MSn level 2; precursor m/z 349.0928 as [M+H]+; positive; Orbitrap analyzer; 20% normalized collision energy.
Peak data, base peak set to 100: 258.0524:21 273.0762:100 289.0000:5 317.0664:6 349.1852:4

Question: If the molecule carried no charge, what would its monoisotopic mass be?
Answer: 348.0845
Question: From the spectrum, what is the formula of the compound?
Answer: C17H16O8
Question: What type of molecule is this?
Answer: Diphenylethers
Question: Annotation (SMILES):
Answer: O(C)c1cc(O)cc(C(=O)O)c1Oc1cc(C)cc(O)c1C(=O)OC
